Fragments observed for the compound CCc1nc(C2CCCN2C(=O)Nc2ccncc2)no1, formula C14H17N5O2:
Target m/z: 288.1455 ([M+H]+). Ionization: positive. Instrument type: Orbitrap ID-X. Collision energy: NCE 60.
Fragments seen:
# Strong (> 30 %)
70.0652 [C4H8N+] / 121.0399 [C6H5N2O+]
# Medium (5–30 %)
57.0336
# Weak (≤ 5 %)
68.0495 [C4H6N+] / 95.0605 [C5H7N2+] / 96.0446 [C5H6NO+]
